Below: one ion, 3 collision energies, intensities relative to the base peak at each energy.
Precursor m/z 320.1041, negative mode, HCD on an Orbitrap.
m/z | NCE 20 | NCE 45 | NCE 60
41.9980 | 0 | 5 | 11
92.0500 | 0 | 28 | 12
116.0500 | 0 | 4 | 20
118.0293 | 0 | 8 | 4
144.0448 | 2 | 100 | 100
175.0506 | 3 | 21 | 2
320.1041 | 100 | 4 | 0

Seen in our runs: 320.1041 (C18H14N3O3-) tops the low-energy scan, 144.0448 (C9H6NO-) tops the high-energy scan.
1. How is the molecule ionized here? [M-H]-
2. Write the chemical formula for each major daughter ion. 175.0506 C9H7N2O2-, 144.0448 C9H6NO-, 116.0500 C8H6N-, 92.0500 C6H6N-, 41.9980 CNO-
3. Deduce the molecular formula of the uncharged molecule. C18H15N3O3
4. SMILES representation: CNC(=O)c1cccc(NC(=O)c2cc3ccccc3[nH]c2=O)c1
